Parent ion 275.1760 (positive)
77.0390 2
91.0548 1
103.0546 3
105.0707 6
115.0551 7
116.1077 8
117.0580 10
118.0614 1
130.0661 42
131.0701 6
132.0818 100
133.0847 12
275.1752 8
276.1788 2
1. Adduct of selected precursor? [M+H]+
2. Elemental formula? C16H22N2O2
3. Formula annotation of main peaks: 132.0818 C9H10N+; 130.0661 C9H8N+; 117.0580 C8H7N+; 116.1077 C6H14NO+; 115.0551 C9H7+
4. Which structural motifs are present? amide; secondary amine; benzene ring
5. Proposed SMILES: CN(C(=O)C1Cc2ccccc2CN1)C1CCOCC1
6. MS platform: Bruker timsTOF Pro 2
7. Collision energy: 20/40/60 eV combined
8. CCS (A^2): 167.9
